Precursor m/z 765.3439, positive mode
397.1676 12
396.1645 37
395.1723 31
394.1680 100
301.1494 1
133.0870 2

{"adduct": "[2M+Na]+", "formula": "C21H26ClN3O", "smiles": "CN(C)C(=O)c1cnc(N2CCc3ccc(C(C)(C)C)cc3C2)c(Cl)c1", "instrument": "Bruker timsTOF Pro 2", "collision_energy": "40 eV", "ccs": "275.6"}
